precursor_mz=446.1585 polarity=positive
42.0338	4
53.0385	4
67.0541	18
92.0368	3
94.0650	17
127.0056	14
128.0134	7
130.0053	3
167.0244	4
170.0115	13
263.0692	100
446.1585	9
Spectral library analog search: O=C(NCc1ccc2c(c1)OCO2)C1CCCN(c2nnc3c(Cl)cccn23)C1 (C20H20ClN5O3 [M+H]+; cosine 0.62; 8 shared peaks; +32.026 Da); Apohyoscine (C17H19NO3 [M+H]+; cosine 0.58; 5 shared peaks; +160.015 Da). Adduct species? [M+H]+. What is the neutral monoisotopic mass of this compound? 445.1517. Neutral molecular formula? C21H24ClN5O4. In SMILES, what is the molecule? COc1cc(NC(=O)C2CCCN(c3nnc4ccc(Cl)cn34)C2)cc(OC)c1OC. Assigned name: 1-{6-CHLORO-[1,2,4]TRIAZOLO[4,3-A]PYRIDIN-3-YL}-N-(3,4,5-TRIMETHOXYPHENYL)PIPERIDINE-3-CARBOXAMIDE. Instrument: Orbitrap ID-X, MSn scans merged into one pseudo-MS2. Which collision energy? stepped or merged NCE 20/30/40/60.
